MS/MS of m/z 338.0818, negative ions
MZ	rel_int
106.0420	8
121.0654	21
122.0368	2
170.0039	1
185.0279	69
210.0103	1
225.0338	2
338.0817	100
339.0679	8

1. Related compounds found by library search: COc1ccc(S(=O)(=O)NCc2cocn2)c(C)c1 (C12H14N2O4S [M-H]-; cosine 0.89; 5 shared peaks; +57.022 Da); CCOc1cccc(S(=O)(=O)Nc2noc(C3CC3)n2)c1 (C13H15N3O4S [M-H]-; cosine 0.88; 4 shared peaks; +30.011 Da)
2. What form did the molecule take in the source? [M-H]-
3. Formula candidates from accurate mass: C14H17N3O5S (+0.5 ppm), C17H22ClNS2 (+2.5 ppm), C15H13N7OS (-3.4 ppm), C9H15ClFN7O4 (+9.6 ppm); 86 CHNOPSFCl formulas within 10 ppm
4. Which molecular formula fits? C14H17N3O5S
5. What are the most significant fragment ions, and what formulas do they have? 185.0279 C8H9O3S-, 121.0654 C8H9O-, 106.0420 C5H4N3-
6. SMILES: CCOC(=O)c1cc(NS(=O)(=O)c2ccc(OC)cc2C)[nH]n1
7. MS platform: Bruker timsTOF Pro 2
8. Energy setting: stepped 20/40/60 eV
9. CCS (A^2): 181.3
